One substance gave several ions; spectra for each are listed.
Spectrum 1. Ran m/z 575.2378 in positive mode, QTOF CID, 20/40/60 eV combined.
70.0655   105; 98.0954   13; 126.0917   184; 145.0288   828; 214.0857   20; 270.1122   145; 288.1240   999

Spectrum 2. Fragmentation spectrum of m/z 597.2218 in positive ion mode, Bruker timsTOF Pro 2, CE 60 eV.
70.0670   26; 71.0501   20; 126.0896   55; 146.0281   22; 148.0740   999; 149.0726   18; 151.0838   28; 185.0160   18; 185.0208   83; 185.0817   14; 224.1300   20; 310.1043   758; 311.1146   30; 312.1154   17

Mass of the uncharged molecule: 287.1153 from 575.2378 as [2M+H]+; 287.1163 from 597.2218 as [2M+Na]+.
Formula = C16H17NO4
Fragments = from the [2M+Na]+ precursor, 310.1043 C16H17NNaO4+, 148.0740 C7H11NNaO+, 126.0896 C5H13NNaO+
Smiles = CC(CN(C(=O)c1coc2ccccc12)C1CC1)C(=O)O
Name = 3-[1-(1-benzofuran-3-yl)-N-cyclopropylformamido]-2-methylpropanoic acid
